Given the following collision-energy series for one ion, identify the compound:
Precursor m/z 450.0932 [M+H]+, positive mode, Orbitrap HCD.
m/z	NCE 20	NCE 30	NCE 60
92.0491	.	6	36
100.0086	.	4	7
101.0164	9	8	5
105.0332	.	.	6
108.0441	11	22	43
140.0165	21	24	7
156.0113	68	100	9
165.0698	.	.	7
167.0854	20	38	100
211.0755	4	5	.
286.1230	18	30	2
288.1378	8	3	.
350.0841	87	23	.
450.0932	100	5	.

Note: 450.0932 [C23H20N3O3S2+] is the top peak at low CE, replaced by 167.0854 [C13H11+] once the energy is high.
- Major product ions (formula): 350.0841 C20H16NO3S+, 286.1230 C20H16NO+, 167.0854 C13H11+, 156.0113 C6H6NO2S+, 140.0165 C6H6NOS+, 92.0491 C6H6N+
- Candidate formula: C23H19N3O3S2
- Best-matching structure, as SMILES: O=C(Nc1ccc(S(=O)(=O)Nc2nccs2)cc1)C(c1ccccc1)c1ccccc1
